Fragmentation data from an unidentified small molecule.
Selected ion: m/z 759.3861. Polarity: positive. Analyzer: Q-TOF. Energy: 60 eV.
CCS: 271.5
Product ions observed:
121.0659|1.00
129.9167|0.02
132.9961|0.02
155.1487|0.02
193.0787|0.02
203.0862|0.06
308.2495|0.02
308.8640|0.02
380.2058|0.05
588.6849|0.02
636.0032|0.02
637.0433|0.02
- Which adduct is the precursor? [2M+H]+
- Identify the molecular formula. C22H25N3O3
- Structure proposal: COc1ccc(CN(C(=O)c2ccc3c(c2)CCC(N)C(=O)N3)C2CC2)cc1
